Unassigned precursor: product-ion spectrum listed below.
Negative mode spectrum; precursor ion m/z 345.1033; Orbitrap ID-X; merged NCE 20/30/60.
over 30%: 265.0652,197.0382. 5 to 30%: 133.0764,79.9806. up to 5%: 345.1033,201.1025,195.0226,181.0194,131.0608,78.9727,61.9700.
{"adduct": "[M-H]-", "formula": "C16H18N4O3S", "rdbe": "10", "smiles": "O=C(C1CC1)N1CCc2ccc(S(=O)(=O)NCc3ccn[nH]3)cc21"}
